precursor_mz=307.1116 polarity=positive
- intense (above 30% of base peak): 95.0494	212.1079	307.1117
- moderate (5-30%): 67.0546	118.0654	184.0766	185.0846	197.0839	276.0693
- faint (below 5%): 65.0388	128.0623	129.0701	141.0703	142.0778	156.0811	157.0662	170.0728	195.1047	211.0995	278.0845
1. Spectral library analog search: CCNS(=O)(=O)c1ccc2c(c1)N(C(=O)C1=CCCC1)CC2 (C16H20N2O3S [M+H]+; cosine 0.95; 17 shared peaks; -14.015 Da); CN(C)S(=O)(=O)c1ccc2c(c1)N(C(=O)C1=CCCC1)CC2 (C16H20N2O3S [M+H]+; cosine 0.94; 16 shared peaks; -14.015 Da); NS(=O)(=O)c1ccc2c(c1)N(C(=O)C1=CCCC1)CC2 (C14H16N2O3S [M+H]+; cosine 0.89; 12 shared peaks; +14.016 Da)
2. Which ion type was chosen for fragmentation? [M+H]+
3. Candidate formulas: C15H18N2O3S (+1.7 ppm), C10H13F3N6O2 (-2.9 ppm), C8H15FN8O2S (+6.7 ppm); 50 CHNOPSFCl formulas within 10 ppm
4. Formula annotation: C15H18N2O3S
5. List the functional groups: amide, sulfonamide, benzene ring
6. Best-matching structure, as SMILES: CNS(=O)(=O)c1ccc2c(c1)N(C(=O)C1=CCCC1)CC2
7. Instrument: Bruker timsTOF Pro 2
8. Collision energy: 20/40/60 eV combined
9. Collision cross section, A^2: 169.7
